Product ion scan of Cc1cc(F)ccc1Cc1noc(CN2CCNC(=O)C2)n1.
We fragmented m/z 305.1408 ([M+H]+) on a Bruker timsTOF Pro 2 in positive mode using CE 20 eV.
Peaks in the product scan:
strong (>30%): 113.071 [C5H9N2O+]
medium (5-30%): 85.076 [C4H9N2+]
Collision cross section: 233.9
